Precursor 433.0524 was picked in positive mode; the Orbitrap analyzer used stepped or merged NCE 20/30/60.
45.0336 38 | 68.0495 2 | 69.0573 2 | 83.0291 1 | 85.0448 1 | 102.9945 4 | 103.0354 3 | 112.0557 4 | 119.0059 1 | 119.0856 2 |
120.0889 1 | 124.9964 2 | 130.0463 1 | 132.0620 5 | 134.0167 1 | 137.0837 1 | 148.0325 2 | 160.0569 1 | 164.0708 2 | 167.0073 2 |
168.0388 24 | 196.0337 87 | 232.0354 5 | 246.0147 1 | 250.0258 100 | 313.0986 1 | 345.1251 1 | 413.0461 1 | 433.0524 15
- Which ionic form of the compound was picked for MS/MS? [M+H]+
- Write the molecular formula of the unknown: C14H14ClF5N4O2S
- Major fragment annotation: 250.0258 C8H7F3N3OS+, 196.0337 C7H9ClF2NO+, 168.0388 C6H9ClF2N+, 132.0620 C6H8F2N+, 45.0336 C2H5O+
- Name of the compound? Padsevonil
- Enter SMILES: C1(CC(F)(F)Cl)CC(=O)N(Cc2c(C(F)(F)F)nc3sc(COC)nn23)C1
